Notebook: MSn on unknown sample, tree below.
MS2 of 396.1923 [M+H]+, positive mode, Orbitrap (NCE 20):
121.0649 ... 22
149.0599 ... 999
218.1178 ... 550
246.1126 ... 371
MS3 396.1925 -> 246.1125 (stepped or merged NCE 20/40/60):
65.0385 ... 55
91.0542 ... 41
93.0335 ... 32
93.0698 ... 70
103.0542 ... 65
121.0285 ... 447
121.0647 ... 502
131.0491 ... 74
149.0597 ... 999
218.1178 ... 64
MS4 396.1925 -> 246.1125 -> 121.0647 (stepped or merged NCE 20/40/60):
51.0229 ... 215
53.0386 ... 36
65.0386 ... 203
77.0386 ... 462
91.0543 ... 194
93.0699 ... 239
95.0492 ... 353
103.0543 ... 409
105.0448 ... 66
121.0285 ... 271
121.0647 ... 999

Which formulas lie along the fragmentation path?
C22H26N3O4+ -(C8H10N2O)-> C14H16NO3+ -(C6H7NO2)-> C8H9O+
Q: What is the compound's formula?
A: C22H25N3O4
Q: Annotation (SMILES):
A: CCOc1ccccc1C(=O)N1CCCC1C(=O)Nc1cccc(C(=O)NC)c1
